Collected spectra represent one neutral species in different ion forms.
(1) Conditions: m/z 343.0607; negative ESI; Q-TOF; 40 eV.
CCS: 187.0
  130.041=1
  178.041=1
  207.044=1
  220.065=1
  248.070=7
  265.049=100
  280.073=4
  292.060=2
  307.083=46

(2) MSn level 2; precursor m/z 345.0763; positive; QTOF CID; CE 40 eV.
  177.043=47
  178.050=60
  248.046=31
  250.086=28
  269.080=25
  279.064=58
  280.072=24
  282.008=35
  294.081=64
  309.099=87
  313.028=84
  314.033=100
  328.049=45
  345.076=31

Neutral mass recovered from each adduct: 344.0680 from 343.0607 as [M-H]-, 344.0690 from 345.0763 as [M+H]+.
1. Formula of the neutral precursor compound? C16H13ClN4O3
2. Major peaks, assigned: from the [M-H]- precursor, 307.083 C16H11N4O3-; 280.073 C15H10N3O3-
3. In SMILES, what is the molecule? COC(=O)c1ccc2c(=O)[nH]c(C(Cl)=Cc3cnn(C)c3)nc2c1
